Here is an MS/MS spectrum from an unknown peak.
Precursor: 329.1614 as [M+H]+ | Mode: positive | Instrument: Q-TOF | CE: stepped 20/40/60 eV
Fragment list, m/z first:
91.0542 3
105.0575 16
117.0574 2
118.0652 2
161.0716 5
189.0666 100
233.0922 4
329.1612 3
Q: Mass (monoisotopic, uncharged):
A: 328.1535
Q: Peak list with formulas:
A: 233.0922 C12H13N2O3+, 189.0666 C10H9N2O2+, 161.0716 C9H9N2O+, 105.0575 C7H7N+, 91.0542 C7H7+
Q: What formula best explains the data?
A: C17H20N4O3
Q: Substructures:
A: ester; urea; benzene ring; pyrazole
Q: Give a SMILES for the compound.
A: Cc1cc(C)n(CCOC(=O)c2ccc(N3CCNC3=O)cc2)n1
